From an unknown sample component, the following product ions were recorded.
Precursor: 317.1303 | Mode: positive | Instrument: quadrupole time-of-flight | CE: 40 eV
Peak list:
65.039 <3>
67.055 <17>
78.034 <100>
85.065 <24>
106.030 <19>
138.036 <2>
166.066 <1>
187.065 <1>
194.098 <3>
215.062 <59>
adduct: [M+H]+
neutral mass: 316.1223
precursor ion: C17H18FN2O3+
fragments: 215.062 C12H8FN2O+; 85.065 C5H9O+; 78.034 C5H4N+; 67.055 C5H7+; 65.039 C5H5+
formula: C17H17FN2O3
rdbe: 10
groups: amide, benzene ring, pyridine, aryl fluoride
smiles: O=C(Nc1cc(F)ccc1OCC1CCCO1)c1ccccn1
name: N-{5-fluoro-2-[(oxolan-2-yl)methoxy]phenyl}pyridine-2-carboxamide
